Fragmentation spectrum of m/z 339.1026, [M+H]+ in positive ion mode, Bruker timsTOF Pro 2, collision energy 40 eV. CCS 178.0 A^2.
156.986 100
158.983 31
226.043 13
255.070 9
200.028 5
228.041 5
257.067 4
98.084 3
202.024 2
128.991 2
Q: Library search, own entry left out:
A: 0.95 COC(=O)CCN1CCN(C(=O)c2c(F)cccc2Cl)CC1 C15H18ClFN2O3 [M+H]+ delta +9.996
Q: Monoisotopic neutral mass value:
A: 338.0946
Q: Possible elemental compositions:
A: C15H16ClFN4O2 (+2.2 ppm), C21H11FN4 (-4.3 ppm), C18H23ClS2 (+7.0 ppm), C11H22F3O4PS (+7.3 ppm), C14H24Cl2N2OS (-9.8 ppm); 92 CHNOPSFCl formulas within 10 ppm
Q: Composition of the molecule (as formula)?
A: C15H16ClFN4O2
Q: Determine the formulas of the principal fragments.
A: 255.070 C12H13ClFN2O+, 226.043 C11H10ClFNO+, 200.028 C9H8ClFNO+, 156.986 C7H3ClFO+
Q: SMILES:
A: Cc1nc(CN2CCN(C(=O)c3c(F)cccc3Cl)CC2)no1
Q: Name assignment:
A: 1-(2-chloro-6-fluorobenzoyl)-4-[(5-methyl-1,2,4-oxadiazol-3-yl)methyl]piperazine
